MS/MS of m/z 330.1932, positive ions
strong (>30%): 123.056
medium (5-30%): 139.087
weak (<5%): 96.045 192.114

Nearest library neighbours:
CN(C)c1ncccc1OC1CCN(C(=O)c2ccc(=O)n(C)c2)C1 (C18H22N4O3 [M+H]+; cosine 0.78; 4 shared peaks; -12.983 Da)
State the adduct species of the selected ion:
[M+H]+
What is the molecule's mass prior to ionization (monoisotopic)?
329.1852
Candidate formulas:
C11H29Cl2N7 (-0.7 ppm), C9H25ClFN9O (+1.4 ppm), C17H23N5O2 (+2.3 ppm), C12H23F4N5O (+6.2 ppm), C14H24F5N3 (-9.5 ppm); 27 CHNOPSFCl formulas within 10 ppm
Elemental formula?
C17H23N5O2
Candidate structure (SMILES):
Cc1nn(C)cc1C(=O)N1CCC(Oc2cccnc2N(C)C)C1
MS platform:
Bruker timsTOF Pro 2
Which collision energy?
40 eV
Collision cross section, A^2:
174.7
